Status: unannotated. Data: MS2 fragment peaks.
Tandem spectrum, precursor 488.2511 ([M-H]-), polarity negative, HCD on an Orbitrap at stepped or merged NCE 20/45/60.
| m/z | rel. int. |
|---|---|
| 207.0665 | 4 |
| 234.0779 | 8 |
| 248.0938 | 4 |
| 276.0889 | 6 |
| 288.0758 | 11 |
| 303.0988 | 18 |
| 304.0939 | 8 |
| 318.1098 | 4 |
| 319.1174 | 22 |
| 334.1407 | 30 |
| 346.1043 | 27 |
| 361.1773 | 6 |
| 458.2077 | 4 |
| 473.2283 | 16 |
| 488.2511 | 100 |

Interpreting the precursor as [M-H]- gives M = 488.2511 + 1.0073, i.e. 489.2584 Da.
Against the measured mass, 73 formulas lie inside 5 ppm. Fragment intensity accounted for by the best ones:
C23H41FN3O3PS -1.3 ppm, 83%
C30H33F2N3O -1.6 ppm, 92%
C25H39N5OS2 -2.5 ppm, 87%
C25H31N9O2 -3.5 ppm, 98%
The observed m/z 276.0889 matches C15H10N5O-, which is contained in C25H31N9O2 and absent from C30H33F2N3O.
Highest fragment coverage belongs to C25H31N9O2, which deviates by -3.5 ppm and has RDBE 15.
Observed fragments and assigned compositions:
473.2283 C24H27N9O2-, loss of a methyl radical (CH3)
361.1773 C20H21N6O-, loss of C5H9N3O
346.1043 C17H12N7O2-, loss of C8H18N2
334.1407 C17H16N7O-, loss of C8H14N2O
303.0988 C16H11N6O-, loss of C9H19N3O
276.0889 C15H10N5O-, loss of C10H20N4O
234.0779 C13H8N5-, loss of C12H22N4O2
Answer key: golidocitinib (C25H31N9O2); SMILES COc1nn(C)cc1Nc1nccc(-c2c[nH]c3c(NC(=O)C(C)N4CCN(C)CC4)cccc23)n1
